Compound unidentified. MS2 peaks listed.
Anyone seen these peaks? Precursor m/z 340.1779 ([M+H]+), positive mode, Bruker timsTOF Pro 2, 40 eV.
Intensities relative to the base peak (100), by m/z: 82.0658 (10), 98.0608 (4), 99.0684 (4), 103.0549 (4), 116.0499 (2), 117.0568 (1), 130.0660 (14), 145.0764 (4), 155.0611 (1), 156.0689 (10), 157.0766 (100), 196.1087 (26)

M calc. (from [M+H]+): 340.1779 - 1.0073 = 339.1706 Da
31 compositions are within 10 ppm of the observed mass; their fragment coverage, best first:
C15H22FN5O3 -0.1 ppm, 99%
C16H26N3O3P -1.6 ppm, 99%
C18H21N5O2 +3.2 ppm, 99%
C15H25N5O2S -6.7 ppm, 99%
C13H22ClN9 +5.8 ppm, 94%
Parsimony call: C18H21N5O2 (+3.2 ppm, RDBE 11) beats C15H22FN5O3, which covers the fragments equally but needs more heteroatom kinds.
Peak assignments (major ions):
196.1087 C9H14N3O2+, loss of C9H8N2
157.0766 C10H9N2+, loss of C8H13N3O2
156.0689 C10H8N2+, loss of C8H14N3O2
145.0764 C9H9N2+, loss of C9H13N3O2
98.0608 C5H8NO+, loss of C13H14N4O
82.0658 C5H8N+, loss of C13H14N4O2
The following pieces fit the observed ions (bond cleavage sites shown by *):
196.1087 *CN1CC(O)C(Oc2cnn(C)c2)C1
157.0766 *Cc1nccn1-c1ccccc1
156.0689 *Cc1nccn1-c1ccccc1
145.0764 *c1nccn1-c1ccccc1
Formula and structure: C18H21N5O2; Cn1cc(OC2CN(Cc3nccn3-c3ccccc3)CC2O)cn1
